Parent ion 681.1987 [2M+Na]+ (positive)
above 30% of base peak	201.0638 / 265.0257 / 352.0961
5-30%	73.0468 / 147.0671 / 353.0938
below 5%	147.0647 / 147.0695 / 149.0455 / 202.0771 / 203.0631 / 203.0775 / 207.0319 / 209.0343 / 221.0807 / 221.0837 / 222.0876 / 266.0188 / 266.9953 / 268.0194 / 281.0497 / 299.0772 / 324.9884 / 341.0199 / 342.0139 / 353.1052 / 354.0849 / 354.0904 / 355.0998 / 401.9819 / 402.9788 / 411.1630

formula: C13H19N3O5S
fragments: 201.0638 C9H10N2NaO2+
smiles: CN(C)C(=O)Oc1cccc(NS(=O)(=O)N2CCOCC2)c1
instrument: Bruker timsTOF Pro 2
collision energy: 60 eV
ccs: 242.0
